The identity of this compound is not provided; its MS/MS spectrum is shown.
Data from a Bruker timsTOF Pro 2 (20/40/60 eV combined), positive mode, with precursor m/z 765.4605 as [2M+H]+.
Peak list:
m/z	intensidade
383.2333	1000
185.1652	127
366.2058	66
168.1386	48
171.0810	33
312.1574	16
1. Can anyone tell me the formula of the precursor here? C46H61N4O6+
2. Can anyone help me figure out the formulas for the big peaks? 383.2333 C23H31N2O3+; 366.2058 C23H28NO3+; 185.1652 C10H21N2O+
3. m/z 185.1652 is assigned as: C10H21N2O+
4. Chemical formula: C23H30N2O3
5. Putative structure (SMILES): COc1ccc2cccc(CC(=O)N3CCC(C4CC(N)CCO4)CC3)c2c1
